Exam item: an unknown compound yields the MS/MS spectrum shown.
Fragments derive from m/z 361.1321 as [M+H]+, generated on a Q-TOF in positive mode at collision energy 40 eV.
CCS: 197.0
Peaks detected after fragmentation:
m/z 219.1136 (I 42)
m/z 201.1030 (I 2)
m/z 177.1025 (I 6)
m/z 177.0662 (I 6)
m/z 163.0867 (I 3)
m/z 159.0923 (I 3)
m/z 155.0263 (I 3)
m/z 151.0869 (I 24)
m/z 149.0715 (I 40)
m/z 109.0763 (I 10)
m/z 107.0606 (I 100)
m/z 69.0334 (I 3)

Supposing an [M+H]+ ion, M works out to 361.1321 - 1.0073 = 360.1248 Da.
My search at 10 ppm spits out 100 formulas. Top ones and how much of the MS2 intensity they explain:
C14H18F2N4O5 +0.8 ppm, 100%
C19H21ClN2O3 +2.1 ppm, 100%
C17H20N4O3S -2.2 ppm, 100%
C17H26ClO4P -2.5 ppm, 100%
Spectrum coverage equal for C19H21ClN2O3 and C14H18F2N4O5. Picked C19H21ClN2O3, +2.1 ppm, RDBE 10.
Given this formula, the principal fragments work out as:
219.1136 C12H15N2O2+, loss of C7H7ClO
177.1025 C10H13N2O+, loss of C9H9ClO2
177.0662 C9H9N2O2+, loss of C10H13ClO
155.0263 C8H8ClO+, loss of C11H14N2O2
151.0869 C8H11N2O+, loss of C11H11ClO2
149.0715 C8H9N2O+, loss of C11H13ClO2
109.0763 C6H9N2+, loss of C13H13ClO3
107.0606 C6H7N2+, loss of C13H15ClO3
69.0334 C4H5O+, loss of C15H17ClN2O2
Solution: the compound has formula C19H21ClN2O3 and SMILES CC(=O)Nc1ccc(NC(=O)CCCOc2ccc(Cl)cc2C)cc1.
